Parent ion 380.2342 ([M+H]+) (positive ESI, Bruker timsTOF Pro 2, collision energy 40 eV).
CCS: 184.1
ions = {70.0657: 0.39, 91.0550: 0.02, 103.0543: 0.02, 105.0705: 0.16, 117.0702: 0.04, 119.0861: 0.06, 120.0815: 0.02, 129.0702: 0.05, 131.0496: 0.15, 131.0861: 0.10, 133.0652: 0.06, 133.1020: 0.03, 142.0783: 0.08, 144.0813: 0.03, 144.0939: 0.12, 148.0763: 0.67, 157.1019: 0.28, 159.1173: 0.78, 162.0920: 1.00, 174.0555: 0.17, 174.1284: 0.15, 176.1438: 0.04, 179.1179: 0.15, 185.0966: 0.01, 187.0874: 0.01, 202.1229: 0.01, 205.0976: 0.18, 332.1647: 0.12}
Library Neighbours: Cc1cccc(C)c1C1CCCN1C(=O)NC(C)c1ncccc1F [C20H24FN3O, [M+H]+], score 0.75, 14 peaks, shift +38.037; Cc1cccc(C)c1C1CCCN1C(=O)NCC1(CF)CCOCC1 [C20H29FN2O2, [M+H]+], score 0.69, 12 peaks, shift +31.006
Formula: C23H29N3O2
Fragments: 162.0920 C10H12NO+, 159.1173 C12H15+, 148.0763 C9H10NO+
Smiles: Cc1cccc(C)c1C1CCCN1C(=O)NCCc1cccc(C(=O)NC)c1
